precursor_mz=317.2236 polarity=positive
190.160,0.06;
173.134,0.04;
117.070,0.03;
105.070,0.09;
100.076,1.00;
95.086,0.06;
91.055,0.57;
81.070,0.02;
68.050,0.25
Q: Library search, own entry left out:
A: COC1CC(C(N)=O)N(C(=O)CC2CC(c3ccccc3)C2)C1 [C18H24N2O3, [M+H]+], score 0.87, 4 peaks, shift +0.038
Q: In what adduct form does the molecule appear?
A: [M+H]+
Q: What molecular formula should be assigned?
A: C19H28N2O2
Q: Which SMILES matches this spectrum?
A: C(c1ccccc1)C1(CNC(=O)C2CC(OC)CN2)CCCC1
Q: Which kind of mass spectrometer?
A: Bruker timsTOF Pro 2
Q: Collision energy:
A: 40 eV
Q: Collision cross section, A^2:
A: 177.2
